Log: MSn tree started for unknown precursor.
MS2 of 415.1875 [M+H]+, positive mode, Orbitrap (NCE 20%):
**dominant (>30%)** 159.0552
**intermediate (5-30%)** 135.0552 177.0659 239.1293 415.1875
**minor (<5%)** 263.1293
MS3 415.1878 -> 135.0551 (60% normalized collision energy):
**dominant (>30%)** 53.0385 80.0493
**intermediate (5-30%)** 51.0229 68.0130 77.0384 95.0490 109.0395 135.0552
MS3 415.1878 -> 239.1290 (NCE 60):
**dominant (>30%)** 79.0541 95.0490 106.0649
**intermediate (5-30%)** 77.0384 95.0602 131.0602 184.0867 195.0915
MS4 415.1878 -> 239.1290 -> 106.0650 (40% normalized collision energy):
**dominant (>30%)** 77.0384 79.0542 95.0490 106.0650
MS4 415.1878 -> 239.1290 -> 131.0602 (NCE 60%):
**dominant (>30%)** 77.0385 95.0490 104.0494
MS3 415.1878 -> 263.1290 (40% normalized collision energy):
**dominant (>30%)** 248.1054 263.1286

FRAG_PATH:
C23H23N6O2+ -(C16H16N4O)-> C7H7N2O+
C23H23N6O2+ -(C9H8N2O2)-> C14H15N4+ -(C7H7N3)-> C7H8N+
C23H23N6O2+ -(C9H8N2O2)-> C14H15N4+ -(C6H8N2)-> C8H7N2+
C23H23N6O2+ -(C7H8N2O2)-> C16H15N4+
1. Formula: C23H22N6O2
2. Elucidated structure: Cc1cc(NC(=O)c2nn(C)c3ccccc23)ccc1NC(=O)c1cnn2c1CCC2
